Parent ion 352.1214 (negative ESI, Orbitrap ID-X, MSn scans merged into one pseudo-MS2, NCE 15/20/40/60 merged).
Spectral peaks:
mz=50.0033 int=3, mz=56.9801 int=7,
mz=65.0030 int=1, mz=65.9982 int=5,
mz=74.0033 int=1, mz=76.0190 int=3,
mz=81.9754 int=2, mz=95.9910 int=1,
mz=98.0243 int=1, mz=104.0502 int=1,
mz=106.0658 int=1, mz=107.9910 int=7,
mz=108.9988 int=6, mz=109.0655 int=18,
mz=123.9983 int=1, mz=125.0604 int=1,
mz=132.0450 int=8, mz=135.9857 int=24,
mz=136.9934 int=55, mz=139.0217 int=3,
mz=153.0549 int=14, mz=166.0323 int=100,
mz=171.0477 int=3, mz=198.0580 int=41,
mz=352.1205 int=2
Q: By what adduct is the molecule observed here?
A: [M-H]-
Q: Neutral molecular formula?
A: C17H23NO5S
Q: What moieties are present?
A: carboxylic acid, ester, amide, methoxy, thiophene
Q: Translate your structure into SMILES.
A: c1(NC(=O)C2CCCCC2C(=O)O)sc(CCC)cc1C(=O)OC
